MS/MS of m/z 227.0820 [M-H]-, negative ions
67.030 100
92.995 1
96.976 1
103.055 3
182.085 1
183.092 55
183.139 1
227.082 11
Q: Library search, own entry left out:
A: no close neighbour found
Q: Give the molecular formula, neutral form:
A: C13H12N2O2
Q: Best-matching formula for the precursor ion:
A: C13H11N2O2-
Q: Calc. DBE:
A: 9
Q: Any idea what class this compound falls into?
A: Cinnamic acids
Q: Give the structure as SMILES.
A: O=C(O)C=Cc1ccc(Cn2ccnc2)cc1
Q: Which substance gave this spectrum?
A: ozagrel
Q: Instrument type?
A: Orbitrap ID-X, MSn scans merged into one pseudo-MS2
Q: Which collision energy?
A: NCE 20/30/40/60 merged
